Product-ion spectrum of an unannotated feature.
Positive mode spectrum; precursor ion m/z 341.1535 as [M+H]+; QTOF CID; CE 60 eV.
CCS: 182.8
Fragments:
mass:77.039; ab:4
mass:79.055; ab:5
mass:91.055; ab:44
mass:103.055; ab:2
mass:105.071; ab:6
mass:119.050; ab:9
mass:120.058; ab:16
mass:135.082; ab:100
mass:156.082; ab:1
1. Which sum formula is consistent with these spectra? C16H24N2O4S
2. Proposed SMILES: COc1ccc(CN(C)C(=O)CC2CS(=O)(=O)CCN2)cc1C
